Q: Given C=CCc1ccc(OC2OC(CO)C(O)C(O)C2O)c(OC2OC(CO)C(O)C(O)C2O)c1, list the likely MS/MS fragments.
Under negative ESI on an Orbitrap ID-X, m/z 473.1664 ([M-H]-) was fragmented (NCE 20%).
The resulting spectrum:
59.0135 / 4
71.0135 / 3
89.0242 / 9
101.0243 / 6
119.0348 / 6
125.0242 / 4
149.0606 / 100
179.0558 / 4
221.0659 / 3
311.1123 / 12
323.0967 / 9
473.1658 / 3
